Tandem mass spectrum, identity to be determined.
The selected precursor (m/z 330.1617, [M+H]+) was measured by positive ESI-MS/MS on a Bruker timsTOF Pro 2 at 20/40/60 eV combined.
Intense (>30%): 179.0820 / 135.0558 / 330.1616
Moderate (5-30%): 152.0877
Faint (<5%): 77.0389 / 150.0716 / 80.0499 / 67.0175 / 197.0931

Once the [M+H]+ adduct is accounted for, M = 330.1617 - 1.0073 = 329.1544 Da.
formula_candidates=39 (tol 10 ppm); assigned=C18H20FN3O2; error=+1.4 ppm; rdbe=10
Formulas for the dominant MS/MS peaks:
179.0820 C9H11N2O2+, loss of C9H10FN
152.0877 C9H11FN+, loss of C9H10N2O2
135.0558 C7H7N2O+, loss of C11H14FNO
Solution: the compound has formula C18H20FN3O2 and SMILES CC1Cc2c(C(=O)N3CCc4cccc(F)c4C3)n[nH]c2C(C)O1.
Some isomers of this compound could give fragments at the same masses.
